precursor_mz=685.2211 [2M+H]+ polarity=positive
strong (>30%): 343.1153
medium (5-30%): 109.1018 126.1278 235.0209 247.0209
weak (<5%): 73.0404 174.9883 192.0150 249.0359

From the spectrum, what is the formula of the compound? C15H22N2O3S2. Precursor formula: C30H45N4O6S4+. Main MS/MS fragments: 126.1278 C8H16N+, 109.1018 C8H13+. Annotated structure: CS(=O)(=O)c1ccc(CNC(=O)NCC2CCCC23CC3)s1. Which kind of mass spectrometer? Bruker timsTOF Pro 2. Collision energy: 40 eV. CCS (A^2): 244.7.
